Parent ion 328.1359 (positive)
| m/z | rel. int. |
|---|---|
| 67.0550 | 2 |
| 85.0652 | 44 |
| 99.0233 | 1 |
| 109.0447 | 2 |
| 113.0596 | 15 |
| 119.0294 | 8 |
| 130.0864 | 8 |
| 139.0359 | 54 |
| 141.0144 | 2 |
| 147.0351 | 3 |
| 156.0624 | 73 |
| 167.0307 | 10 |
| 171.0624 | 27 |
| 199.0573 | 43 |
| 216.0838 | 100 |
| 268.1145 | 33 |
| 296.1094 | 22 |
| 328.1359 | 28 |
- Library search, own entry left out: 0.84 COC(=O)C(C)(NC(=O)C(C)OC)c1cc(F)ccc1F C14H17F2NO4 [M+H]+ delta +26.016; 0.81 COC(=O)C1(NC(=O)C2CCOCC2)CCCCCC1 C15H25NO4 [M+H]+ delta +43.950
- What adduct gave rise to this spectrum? [M+H]+
- Monoisotopic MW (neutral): 327.1282
- Formula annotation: C16H19F2NO4
- Annotate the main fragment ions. 296.1094 C15H16F2NO3+, 268.1145 C14H16F2NO2+, 216.0838 C10H12F2NO2+, 199.0573 C10H9F2O2+, 171.0624 C9H9F2O+, 156.0624 C8H8F2N+, 139.0359 C8H5F2+, 85.0652 C5H9O+
- Output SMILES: COC(=O)C(C)(NC(=O)C1CCOCC1)c1cc(F)ccc1F
- MS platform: Bruker timsTOF Pro 2
- Energy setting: 20/40/60 eV combined
- Collision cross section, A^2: 170.3
